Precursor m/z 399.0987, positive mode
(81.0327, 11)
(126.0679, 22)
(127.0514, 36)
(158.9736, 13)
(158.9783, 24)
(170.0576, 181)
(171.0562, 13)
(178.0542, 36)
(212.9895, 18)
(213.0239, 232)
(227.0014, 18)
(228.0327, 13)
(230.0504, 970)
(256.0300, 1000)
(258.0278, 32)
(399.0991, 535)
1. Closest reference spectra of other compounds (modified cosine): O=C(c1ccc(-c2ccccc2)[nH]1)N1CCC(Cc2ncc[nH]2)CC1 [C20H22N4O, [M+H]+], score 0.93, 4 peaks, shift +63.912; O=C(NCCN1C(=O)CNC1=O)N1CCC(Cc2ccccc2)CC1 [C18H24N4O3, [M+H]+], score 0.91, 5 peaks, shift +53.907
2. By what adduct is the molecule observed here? [M+H]+
3. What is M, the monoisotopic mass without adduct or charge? 398.0912
4. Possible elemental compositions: C17H20Cl2N4O3 (+0.4 ppm), C16H14N8O3S (+1.2 ppm), C13H23F4O5PS (-6.5 ppm); 216 CHNOPSFCl formulas within 10 ppm
5. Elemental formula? C17H20Cl2N4O3
6. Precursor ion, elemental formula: C17H21Cl2N4O3+
7. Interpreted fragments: 256.0300 C12H12Cl2NO+, 230.0504 C11H14Cl2N+, 213.0239 C11H11Cl2+, 178.0542 C11H11Cl+, 127.0514 C5H7N2O2+
8. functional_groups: imide; urea; benzene ring; piperidine; aryl chloride
9. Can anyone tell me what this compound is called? 4-(2,6-dichlorophenyl)-N-[2-(2,5-dioxoimidazolidin-1-yl)ethyl]piperidine-1-carboxamide
10. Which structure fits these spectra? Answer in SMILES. O=C(NCCN1C(=O)CNC1=O)N1CCC(c2c(Cl)cccc2Cl)CC1
11. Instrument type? Bruker timsTOF Pro 2
12. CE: 20 eV
13. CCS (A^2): 195.5
